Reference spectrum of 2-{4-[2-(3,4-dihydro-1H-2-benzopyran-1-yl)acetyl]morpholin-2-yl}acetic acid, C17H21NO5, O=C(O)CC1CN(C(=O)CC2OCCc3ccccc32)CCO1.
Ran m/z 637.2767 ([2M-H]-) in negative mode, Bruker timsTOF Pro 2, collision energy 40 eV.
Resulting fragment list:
144.066 7 C6H10NO3-
161.061 10 C10H9O2-
191.071 3 C11H11O3-
244.134 4 C15H18NO2-
318.135 100 C17H20NO5-
CCS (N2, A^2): 236.0
